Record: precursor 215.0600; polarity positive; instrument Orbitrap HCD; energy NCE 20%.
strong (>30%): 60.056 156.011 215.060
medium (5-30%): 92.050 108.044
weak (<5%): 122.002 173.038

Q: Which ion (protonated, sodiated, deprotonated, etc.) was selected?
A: [M+H]+
Q: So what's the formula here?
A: C7H10N4O2S
Q: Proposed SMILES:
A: NC(N)=NS(=O)(=O)c1ccc(N)cc1
Q: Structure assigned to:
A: sulfaguanidine
